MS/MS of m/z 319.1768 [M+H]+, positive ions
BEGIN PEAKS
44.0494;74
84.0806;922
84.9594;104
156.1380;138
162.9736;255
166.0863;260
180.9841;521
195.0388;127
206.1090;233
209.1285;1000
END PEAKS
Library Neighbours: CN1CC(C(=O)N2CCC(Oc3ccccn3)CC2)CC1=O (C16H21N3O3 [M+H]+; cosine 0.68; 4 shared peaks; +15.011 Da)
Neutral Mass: 318.1692
Candidate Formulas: C16H22N4O3 (+1.0 ppm), C9H22N10OS (-1.1 ppm), C12H26F3N2O2P (+3.5 ppm), C10H23N8O2P (+4.3 ppm); 13 CHNOPSFCl formulas within 5 ppm
Formula: C16H22N4O3
Precursor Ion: C16H23N4O3+
Smiles: Cc1ccc(OC2CCCN(C(=O)C3CC(=O)N(C)C3)C2)nn1
Instrument: Orbitrap ID-X
Collision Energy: NCE 30
